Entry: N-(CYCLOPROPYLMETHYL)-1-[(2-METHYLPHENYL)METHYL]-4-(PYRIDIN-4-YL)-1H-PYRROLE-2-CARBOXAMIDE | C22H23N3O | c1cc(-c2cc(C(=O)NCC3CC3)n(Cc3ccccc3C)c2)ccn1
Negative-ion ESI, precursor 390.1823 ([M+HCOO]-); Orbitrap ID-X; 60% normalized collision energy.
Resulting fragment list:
[44.998,999] / [143.061,96] C9H7N2- / [240.113,68]
